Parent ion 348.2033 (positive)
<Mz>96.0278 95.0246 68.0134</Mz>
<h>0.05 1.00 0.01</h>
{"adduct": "[M+H]+", "candidate_formulas": "C9H27ClFN9O2 (0.0 ppm), C17H25N5O3 (+0.8 ppm), C14H29ClF3N3O (+2.6 ppm), C16H30ClN3O3 (-4.5 ppm), C11H27F2N5O5 (-5.8 ppm); 23 CHNOPSFCl formulas within 10 ppm", "formula": "C17H25N5O3", "precursor_ion": "C17H26N5O3+", "smiles": "CC(C)c1nnc(C2COCCN2C(=O)c2cnn(C(C)(C)C)c2)o1", "instrument": "Bruker timsTOF Pro 2", "collision_energy": "60 eV", "ccs": "190.3"}
